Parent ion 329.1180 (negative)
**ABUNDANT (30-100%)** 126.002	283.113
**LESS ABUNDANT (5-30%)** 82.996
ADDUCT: [M+HCOO]-
FORMULA: C13H20N2O3S
PRECURSOR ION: C14H21N2O5S-
FRAGMENTS: 283.113 C13H19N2O3S-, 126.002 C5H4NOS-, 82.996 C4H3S-
NEUTRAL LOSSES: CH2O2 (formic acid from the adduct) to 283.113
SMILES: COC(CNC(=O)c1cc(C(N)=O)cs1)C(C)(C)C
INSTRUMENT: Bruker timsTOF Pro 2
COLLISION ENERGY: stepped 20/40/60 eV
CCS: 177.0
